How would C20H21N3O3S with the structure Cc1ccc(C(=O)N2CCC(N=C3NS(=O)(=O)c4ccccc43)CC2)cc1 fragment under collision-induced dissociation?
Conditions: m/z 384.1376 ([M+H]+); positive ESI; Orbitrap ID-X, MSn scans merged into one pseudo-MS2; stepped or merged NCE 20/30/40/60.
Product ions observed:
strong (>30%): 119.0489 [C8H7O+] 91.0541 [C7H7+] 65.0385 [C5H5+]
medium (5-30%): 109.0646 202.1227 [C13H16NO+]
weak (<5%): 384.1378 [C20H22N3O3S+]
